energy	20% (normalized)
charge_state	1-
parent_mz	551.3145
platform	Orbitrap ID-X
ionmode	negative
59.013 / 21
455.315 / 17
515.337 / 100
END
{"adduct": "[M+Cl]-", "formula": "C31H48O6", "class": "Lipids and lipid-like molecules > Steroids and steroid derivatives > Steroid esters", "np_class": "Terpenoids > Triterpenoids > Fusidane triterpenoids", "smiles": "CC(=O)OC1CC2(C)C(CC(O)C3C4(C)CCC(O)C(C)C4CCC32C)C1=C(CCC=C(C)C)C(=O)O", "name": "fusidic acid"}
